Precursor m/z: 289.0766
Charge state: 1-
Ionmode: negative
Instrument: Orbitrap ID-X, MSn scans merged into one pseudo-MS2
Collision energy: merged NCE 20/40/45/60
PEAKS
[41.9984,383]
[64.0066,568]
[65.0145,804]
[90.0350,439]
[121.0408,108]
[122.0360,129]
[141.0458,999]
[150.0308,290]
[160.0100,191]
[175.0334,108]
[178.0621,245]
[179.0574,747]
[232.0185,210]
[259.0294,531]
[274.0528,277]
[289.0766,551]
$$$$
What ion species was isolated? [M-H]-. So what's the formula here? C13H14N4O2S. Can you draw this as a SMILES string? n1(C)c(NC(C)c2ccsc2)c(C#N)c(=O)n(C)c1=O.
